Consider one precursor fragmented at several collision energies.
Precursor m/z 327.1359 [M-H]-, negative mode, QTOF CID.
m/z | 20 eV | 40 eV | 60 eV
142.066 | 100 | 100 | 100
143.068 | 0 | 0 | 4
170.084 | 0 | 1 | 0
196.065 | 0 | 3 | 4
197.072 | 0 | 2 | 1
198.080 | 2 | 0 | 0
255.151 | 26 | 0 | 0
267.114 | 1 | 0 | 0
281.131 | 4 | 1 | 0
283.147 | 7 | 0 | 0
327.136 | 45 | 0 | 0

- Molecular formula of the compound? C18H20N2O4
- What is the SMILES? Cc1cc(C(=O)N(CC(=O)O)C2CCOCC2)c2ccccc2n1
